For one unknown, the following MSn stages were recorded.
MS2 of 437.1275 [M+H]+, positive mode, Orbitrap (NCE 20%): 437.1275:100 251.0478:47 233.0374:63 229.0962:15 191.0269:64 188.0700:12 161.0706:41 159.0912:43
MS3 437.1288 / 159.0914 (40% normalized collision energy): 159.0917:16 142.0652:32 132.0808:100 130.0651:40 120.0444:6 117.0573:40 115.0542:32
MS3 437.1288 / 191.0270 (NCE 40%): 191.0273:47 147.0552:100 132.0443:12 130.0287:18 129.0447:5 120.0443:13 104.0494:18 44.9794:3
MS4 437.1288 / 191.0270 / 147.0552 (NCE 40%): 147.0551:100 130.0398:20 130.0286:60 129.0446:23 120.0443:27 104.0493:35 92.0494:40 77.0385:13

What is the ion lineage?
C22H21N4O4S+, minus C12H10N2O4S gives C10H11N2+
C22H21N4O4S+, minus C13H14N2O3 gives C9H7N2OS+, minus CS gives C8H7N2O+
Formula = C22H20N4O4S
Class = Organic acids and derivatives / Carboxylic acids and derivatives
Smiles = O=C(CCSc1nc(=O)c2ccccc2[nH]1)NC(Cc1c[nH]c2ccccc12)C(=O)O
